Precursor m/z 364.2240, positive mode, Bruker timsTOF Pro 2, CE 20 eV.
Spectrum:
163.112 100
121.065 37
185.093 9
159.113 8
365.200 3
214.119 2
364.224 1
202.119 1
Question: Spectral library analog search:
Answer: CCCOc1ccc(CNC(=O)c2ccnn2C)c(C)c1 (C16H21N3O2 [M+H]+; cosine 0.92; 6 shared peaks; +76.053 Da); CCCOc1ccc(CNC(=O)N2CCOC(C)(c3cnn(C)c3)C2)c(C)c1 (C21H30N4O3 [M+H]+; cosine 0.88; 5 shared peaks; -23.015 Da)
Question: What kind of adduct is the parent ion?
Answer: [M+H]+
Question: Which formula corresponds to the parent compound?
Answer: C19H29N3O4
Question: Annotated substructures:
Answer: amide; alcohol; urea; benzene ring; pyrrolidine
Question: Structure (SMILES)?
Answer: CNC(=O)CC1CN(C(=O)NCc2ccc(C)cc2OC(C)C)CC1O
